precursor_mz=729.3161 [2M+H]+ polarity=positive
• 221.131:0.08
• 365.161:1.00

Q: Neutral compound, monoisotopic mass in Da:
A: 364.1535
Q: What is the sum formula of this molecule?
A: C20H20N4O3
Q: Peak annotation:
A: 365.161 C20H21N4O3+
Q: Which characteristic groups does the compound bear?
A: amide; benzene ring; morpholine; pyrazole
Q: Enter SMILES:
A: C1CN(C(=O)Cc2ccc(NC(=O)c3n[nH]c4ccccc34)cc2)CCO1
Q: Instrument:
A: Bruker timsTOF Pro 2
Q: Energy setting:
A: 20 eV
Q: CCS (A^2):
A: 269.6
